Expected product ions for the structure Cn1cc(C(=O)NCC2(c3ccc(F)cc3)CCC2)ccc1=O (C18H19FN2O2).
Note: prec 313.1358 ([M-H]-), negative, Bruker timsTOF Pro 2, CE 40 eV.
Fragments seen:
80.049 -- 68, 107.036 -- 43, 108.044 -- 1000, 176.052 -- 30, 189.066 -- 82, 204.084 -- 97, 285.103 -- 38
CCS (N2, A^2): 180.0
